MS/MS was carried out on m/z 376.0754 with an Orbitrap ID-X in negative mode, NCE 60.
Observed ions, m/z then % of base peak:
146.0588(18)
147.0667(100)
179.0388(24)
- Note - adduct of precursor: [M+Cl]-
- Monoisotopic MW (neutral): 341.1059
- Formulas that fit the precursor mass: C15H15N7OS (+0.4 ppm), C9H20ClF4N5S (-1.2 ppm), C14H16F5NO3 (+2.8 ppm), C20H12FN5 (-4.9 ppm); 38 CHNOPSFCl formulas within 5 ppm
- Molecular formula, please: C15H15N7OS
- Propose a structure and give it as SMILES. c1cncc(C=NNC(=O)CSc2nc3nc(C)cc(C)n3n2)c1
